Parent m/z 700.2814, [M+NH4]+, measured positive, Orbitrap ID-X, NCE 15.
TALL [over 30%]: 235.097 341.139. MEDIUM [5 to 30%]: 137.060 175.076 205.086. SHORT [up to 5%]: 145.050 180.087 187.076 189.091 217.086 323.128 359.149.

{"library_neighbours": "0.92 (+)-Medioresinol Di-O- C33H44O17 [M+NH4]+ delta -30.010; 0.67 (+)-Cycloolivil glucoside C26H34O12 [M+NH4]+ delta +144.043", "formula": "C32H42O16", "class": "Lignans, neolignans and related compounds / Lignan glycosides", "smiles": "COc1cc(C2OCC3C(c4ccc(OC5OC(CO)C(O)C(O)C5O)c(OC)c4)OCC23)ccc1OC1OC(CO)C(O)C(O)C1O", "name": "Pinoresinol diglucoside"}
